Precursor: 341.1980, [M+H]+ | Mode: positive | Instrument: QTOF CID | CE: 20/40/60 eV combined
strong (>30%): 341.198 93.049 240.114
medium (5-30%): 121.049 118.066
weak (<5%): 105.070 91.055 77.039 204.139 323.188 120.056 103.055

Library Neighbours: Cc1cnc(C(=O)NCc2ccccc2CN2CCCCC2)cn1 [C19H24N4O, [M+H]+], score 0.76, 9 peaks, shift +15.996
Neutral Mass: 340.1899
Candidate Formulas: C16H33FO2S2 (+0.4 ppm), C19H24N4O2 (+2.3 ppm), C14H30FN2O4P (-5.9 ppm), C16H25F5N2 (-9.0 ppm); 37 CHNOPSFCl formulas within 10 ppm
Formula: C19H24N4O2
Fragments: 240.114 C14H14N3O+; 118.066 C8H8N+; 105.070 C8H9+
Groups: amide, alcohol, tertiary amine, benzene ring, pyrrolidine
Smiles: Cc1cnc(C(=O)NCc2ccccc2CN2CCCC2CO)cn1
